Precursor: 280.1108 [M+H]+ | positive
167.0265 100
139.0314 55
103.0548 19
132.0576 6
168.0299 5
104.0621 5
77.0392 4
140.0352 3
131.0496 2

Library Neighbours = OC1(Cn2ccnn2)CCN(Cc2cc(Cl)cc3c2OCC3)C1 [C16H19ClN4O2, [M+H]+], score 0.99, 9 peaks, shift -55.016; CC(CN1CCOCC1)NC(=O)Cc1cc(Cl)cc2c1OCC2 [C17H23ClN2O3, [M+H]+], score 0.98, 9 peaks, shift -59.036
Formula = C15H18ClNO2
Fragments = 167.0265 C9H8ClO+; 139.0314 C8H8Cl+; 103.0548 C8H7+; 77.0392 C6H5+
Smiles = O=C(CC1CCC1)NCc1cc(Cl)cc2c1OCC2
Name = N-[(5-chloro-2,3-dihydro-1-benzofuran-7-yl)methyl]-2-cyclobutylacetamide
Instrument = Bruker timsTOF Pro 2
Collision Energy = 40 eV
